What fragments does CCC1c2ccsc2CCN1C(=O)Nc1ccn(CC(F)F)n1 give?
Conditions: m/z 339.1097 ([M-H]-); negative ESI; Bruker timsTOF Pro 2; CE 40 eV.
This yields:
172.032 137 C6H4F2N3O-
166.069 21 C9H12NS-
164.054 106 C9H10NS-
152.027 49 C6H3FN3O-
149.044 94
146.054 906 C5H6F2N3-
137.042 58
132.020 52 C6H2N3O-
126.047 302 C5H5FN3-
109.012 39 C6H5S-
108.021 222 C4H2N3O-
106.041 469 C5H4N3-
97.012 86 C5H5S-
96.004 24
82.996 21 C4H3S-
81.033 999 C5H5O-
79.030 24 C4H3N2-
78.035 317 C5H4N-
